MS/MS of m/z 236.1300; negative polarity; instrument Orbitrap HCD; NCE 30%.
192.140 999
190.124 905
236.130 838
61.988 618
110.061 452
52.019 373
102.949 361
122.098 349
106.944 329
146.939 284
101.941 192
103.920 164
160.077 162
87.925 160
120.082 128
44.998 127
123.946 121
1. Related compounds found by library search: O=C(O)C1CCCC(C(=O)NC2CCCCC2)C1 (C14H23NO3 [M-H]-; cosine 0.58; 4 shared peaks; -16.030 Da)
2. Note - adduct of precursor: [M-H]-
3. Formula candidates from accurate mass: C6H19N7OS (+0.4 ppm), C10H20FNO4 (-1.5 ppm), C13H19NO3 (+3.3 ppm), C11H21F2NS (+4.2 ppm)
4. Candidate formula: C13H19NO3
5. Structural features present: carboxylic acid; amide; pyrrolidine
6. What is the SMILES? O=C(O)C1(C(=O)N2CC3CCCCC3C2)CC1
